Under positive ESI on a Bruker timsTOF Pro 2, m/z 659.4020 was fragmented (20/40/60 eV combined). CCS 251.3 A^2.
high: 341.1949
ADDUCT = [2M+Na]+
NEUTRAL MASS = 318.2056
FORMULA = C17H26N4O2
FRAGMENTS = 341.1949 C17H26N4NaO2+
